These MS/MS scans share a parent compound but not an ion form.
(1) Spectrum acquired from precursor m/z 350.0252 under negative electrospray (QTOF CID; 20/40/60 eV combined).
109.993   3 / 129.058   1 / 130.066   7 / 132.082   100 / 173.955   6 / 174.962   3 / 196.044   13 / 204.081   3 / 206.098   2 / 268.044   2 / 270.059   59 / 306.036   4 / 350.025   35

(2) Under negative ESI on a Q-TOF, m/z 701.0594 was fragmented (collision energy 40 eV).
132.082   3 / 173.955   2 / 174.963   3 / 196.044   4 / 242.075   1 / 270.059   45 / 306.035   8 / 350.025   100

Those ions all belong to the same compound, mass 351.0325 from 350.0252 as [M-H]-, 351.0333 from 701.0594 as [2M-H]-.
What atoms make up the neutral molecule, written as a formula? C16H14ClNO4S. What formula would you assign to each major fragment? from the [2M-H]- precursor, 350.025 C16H13ClNO4S-, 270.059 C15H12NO2S-, 196.044 C9H10NO2S-. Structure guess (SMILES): O=C(O)c1ccc(Cl)c(S(=O)(=O)Nc2ccc3c(c2)CCC3)c1.
